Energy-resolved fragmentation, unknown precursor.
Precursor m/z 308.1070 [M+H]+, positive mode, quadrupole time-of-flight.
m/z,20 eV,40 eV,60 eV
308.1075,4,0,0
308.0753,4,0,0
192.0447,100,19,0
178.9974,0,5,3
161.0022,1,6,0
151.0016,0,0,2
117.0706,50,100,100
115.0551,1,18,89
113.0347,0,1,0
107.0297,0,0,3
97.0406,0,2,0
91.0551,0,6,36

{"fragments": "117.0706 C9H9+; 115.0551 C9H7+; 91.0551 C7H7+", "formula": "C14H17N3O3S", "smiles": "Cc1onc(N)c1S(=O)(=O)N(C)C1CCc2ccccc21"}
